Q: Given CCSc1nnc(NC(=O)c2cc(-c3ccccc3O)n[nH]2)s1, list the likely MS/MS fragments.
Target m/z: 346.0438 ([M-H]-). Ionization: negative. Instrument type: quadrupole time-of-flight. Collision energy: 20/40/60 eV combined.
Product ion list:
118.0300(9) 129.0348(7) 131.0501(3) 157.0296(9) 159.0564(32) 184.0515(7) 227.0574(100) 317.0040(4) 346.0433(55)
Ion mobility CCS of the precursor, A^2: 181.3
